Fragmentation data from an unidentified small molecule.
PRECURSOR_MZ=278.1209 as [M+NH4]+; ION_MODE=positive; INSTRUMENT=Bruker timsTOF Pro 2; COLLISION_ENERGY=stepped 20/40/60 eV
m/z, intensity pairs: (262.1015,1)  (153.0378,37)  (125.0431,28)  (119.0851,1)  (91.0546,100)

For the [M+NH4]+ case the neutral comes to 278.1209 - 18.0338 = 260.0871 Da.
Taking C15H16O2S from the 26 candidates at 10 ppm (-0.1 ppm error, RDBE 8).
Identify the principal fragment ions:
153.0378 C8H9OS+, loss of C7H11NO
125.0431 C7H9S+, loss of C8H11NO2
91.0546 C7H7+, loss of C8H13NO2S; benzyl/tropylium
Cleavage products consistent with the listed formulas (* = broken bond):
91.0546 *Cc1ccccc1
Identified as 2,4-dimethyl-1-phenylmethanesulfonylbenzene (C15H16O2S); SMILES: c1cccc(CS(=O)(=O)c2ccc(C)cc2C)c1
